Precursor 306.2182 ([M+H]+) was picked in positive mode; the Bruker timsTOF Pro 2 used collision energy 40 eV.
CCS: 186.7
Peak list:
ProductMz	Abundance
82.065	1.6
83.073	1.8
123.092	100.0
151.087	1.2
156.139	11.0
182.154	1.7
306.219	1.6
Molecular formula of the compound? C17H27N3O2. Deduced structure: Cc1n[nH]c(C)c1C(C)C(=O)N1CCC(C2CCOCC2)C1.
